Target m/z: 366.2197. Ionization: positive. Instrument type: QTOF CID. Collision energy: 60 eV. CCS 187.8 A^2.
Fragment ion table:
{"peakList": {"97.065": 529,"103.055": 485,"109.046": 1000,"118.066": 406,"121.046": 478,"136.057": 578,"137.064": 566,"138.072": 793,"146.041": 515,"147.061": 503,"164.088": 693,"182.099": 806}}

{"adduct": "[M+H]+", "neutral_mass": "365.2115", "precursor_ion": "C19H29FN3O3+", "formula": "C19H28FN3O3", "rdbe": "7", "groups": "tertiary amine; urea; benzene ring; morpholine; aryl fluoride", "smiles": "CN(C)C1(CNC(=O)N2CCOC(c3cccc(F)c3)C2)CCOCC1", "name": "N-{[4-(dimethylamino)oxan-4-yl]methyl}-2-(3-fluorophenyl)morpholine-4-carboxamide"}
